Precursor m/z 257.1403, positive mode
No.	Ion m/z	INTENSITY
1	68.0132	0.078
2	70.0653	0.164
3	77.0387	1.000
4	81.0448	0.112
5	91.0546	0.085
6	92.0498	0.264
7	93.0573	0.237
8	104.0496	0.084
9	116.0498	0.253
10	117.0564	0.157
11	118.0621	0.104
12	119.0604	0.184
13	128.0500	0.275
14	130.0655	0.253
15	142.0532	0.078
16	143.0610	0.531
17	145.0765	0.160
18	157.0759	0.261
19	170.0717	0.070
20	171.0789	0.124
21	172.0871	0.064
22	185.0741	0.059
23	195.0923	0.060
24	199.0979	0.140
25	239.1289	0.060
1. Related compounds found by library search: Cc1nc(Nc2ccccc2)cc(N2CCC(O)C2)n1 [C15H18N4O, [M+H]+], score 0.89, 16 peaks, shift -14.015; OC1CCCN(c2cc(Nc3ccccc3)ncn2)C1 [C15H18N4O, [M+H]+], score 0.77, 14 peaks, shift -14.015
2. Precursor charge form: [M+H]+
3. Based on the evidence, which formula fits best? C14H16N4O
4. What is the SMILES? OC1CCN(c2cc(Nc3ccccc3)ncn2)C1
5. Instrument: Bruker timsTOF Pro 2
6. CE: 60 eV
7. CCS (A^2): 161.5
